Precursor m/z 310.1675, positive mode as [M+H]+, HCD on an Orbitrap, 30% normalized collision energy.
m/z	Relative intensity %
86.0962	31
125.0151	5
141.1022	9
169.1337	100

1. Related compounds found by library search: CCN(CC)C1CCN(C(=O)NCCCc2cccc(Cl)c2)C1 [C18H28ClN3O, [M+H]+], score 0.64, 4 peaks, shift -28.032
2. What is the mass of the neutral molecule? 309.1608
3. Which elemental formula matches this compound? C16H24ClN3O
4. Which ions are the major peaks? 169.1337 C9H17N2O+; 141.1022 C7H13N2O+; 125.0151 C7H6Cl+; 86.0962 C5H12N+
5. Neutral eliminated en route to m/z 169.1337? C7H8ClN
6. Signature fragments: 125.0151 = chlorobenzyl
7. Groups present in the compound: amide; primary amine; secondary amine; benzene ring; piperidine; aryl chloride
8. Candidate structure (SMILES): NC(CCNCc1ccc(Cl)cc1)C(=O)N1CCCCC1
